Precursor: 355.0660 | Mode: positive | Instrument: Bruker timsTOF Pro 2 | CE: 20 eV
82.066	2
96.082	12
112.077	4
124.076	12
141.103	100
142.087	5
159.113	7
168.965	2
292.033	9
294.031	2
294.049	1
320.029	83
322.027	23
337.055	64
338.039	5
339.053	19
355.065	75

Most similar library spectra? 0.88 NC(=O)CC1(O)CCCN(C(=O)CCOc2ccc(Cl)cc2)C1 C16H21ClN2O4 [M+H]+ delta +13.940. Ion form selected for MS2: [M+H]+. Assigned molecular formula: C15H19BrN2O3. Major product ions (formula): 337.055 C15H18BrN2O2+; 320.029 C15H15BrNO2+; 141.103 C7H13N2O+. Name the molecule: 2-{1-[2-(3-bromophenyl)acetyl]-3-hydroxypiperidin-3-yl}acetamide. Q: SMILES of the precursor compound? O=C(Cc1cccc(Br)c1)N1CCCC(O)(CC(N)=O)C1.
